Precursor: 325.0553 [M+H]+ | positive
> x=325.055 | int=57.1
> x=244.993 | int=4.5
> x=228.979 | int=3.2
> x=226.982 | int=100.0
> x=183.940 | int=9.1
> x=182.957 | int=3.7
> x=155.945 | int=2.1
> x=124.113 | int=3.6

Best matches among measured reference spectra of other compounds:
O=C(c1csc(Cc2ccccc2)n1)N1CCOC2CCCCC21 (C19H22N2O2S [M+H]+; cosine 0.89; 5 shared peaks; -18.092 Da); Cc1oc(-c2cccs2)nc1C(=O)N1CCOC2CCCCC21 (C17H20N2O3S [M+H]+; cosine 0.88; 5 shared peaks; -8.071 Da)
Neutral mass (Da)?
324.0473
Deduce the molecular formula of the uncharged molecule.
C14H17BrN2O2
Peak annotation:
244.993 C8H10BrN2O2+, 226.982 C8H8BrN2O+, 183.940 C6H3BrNO+
Contained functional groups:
amide, pyridine, morpholine, aryl bromide
Inferred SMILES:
O=C(c1ncccc1Br)N1CCOC2CCCCC21
MS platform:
Bruker timsTOF Pro 2
Energy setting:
20 eV
CCS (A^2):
161.1
